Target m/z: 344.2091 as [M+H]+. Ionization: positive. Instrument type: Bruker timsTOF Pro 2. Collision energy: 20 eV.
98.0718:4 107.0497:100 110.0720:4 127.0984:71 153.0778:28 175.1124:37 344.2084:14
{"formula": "C18H25N5O2", "fragments": "175.1124 C12H15O+; 153.0778 C6H9N4O+; 127.0984 C5H11N4+; 110.0720 C5H8N3+; 107.0497 C7H7O+; 98.0718 C4H8N3+", "rdbe": "9", "smiles": "CCn1cnnc1CNC(=O)NCc1ccc(OC2CCCC2)cc1"}
